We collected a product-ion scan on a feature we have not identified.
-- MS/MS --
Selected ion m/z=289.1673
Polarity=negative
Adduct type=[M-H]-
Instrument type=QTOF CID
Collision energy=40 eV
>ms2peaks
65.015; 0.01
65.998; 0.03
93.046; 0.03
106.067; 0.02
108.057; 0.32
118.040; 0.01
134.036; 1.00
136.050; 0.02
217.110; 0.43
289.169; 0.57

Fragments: 217.110 C11H13N4O-, 134.036 C6H4N3O-, 108.057 C5H6N3-
Formula: C15H22N4O2
Rdbe: 7
Groups: urea; pyrrolidine
Smiles: CCOC1CC2(CCN(C(=O)Nc3ccnnc3C)C2)C1
